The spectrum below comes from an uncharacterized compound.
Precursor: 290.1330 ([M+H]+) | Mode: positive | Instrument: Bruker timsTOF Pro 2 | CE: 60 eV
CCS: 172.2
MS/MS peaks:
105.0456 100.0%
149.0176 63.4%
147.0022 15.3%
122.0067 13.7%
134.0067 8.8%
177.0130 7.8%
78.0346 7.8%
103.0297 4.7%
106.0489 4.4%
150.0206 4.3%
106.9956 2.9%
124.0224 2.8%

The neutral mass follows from [M+H]+ as 290.1330 - 1.0073 = 289.1257 Da.
Mass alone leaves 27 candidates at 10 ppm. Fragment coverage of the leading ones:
C12H20FN3O2S -1.0 ppm, 54%
C15H19N3OS +2.9 ppm, 96%
C8H16FN9S +8.2 ppm, 86%
m/z 177.0130 is explained by C15H19N3OS as C8H5N2OS+; no subformula of C8H16FN9S matches it.
The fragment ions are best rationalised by C15H19N3OS (delta +2.9 ppm, RDBE 8).
Taking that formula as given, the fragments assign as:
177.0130 C8H5N2OS+, loss of C7H15N
149.0176 C7H5N2S+, loss of C8H15NO
147.0022 C7H3N2S+, loss of C8H17NO
134.0067 C7H4NS+, loss of C8H16N2O
78.0346 C5H4N+, loss of C10H16N2OS
For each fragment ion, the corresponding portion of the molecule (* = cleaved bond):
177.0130 *C(=O)c1sc2ncccc2c1N
149.0176 *c1sc2ncccc2c1N
147.0022 *c1sc2ncccc2c1N
134.0067 *c1sc2ncccc2c1*
So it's CCC1CCN(C(=O)c2sc3ncccc3c2N)CC1, which fits C15H19N3OS.
